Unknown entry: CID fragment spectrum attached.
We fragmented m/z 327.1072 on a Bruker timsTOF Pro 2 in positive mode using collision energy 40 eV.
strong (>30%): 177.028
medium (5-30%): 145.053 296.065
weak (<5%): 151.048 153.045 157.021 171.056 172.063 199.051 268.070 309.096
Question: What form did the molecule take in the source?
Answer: [M+H]+
Question: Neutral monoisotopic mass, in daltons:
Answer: 326.0991
Question: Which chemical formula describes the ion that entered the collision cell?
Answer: C14H14F3N4O2+
Question: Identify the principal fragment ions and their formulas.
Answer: 296.065 C13H9F3N3O2+; 268.070 C12H9F3N3O+; 177.028 C6H4F3N2O+
Question: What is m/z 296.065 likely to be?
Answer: C13H9F3N3O2+
Question: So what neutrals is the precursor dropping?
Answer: CH5N (methylamine) to 296.065
Question: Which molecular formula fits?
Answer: C14H13F3N4O2
Question: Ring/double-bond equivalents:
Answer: 9
Question: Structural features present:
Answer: amide; benzene ring; pyrazole; trifluoromethyl
Question: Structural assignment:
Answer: CNC(=O)c1cccc(NC(=O)c2cnn(CC(F)(F)F)c2)c1
Question: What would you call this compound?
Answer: N-[3-(methylcarbamoyl)phenyl]-1-(2,2,2-trifluoroethyl)-1H-pyrazole-4-carboxamide
